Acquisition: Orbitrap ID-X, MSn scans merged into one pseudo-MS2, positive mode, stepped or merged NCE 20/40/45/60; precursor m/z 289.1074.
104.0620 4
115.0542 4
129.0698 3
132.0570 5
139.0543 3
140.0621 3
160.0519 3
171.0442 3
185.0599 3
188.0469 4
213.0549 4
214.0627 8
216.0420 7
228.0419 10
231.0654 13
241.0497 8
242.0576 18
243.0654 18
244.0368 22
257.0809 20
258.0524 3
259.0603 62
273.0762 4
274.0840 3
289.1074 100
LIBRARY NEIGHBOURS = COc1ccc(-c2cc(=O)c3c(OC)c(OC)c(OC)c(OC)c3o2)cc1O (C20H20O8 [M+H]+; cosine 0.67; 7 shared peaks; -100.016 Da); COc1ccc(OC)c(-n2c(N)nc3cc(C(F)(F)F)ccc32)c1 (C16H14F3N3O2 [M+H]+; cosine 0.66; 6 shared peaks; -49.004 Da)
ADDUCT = [M+H]+
FORMULA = C16H16O5
FRAGMENTS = 259.0603 C14H11O5+; 257.0809 C15H13O4+; 244.0368 C13H8O5+
NP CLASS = Shikimates and Phenylpropanoids > Coumarins > Pyranocoumarins
GROUPS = methoxy; benzene ring
SMILES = COc1c2c(c(OC)c3oc(=O)ccc13)OC(C)(C)C=C2
NAME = Racemosin
MAIN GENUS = Atalantia
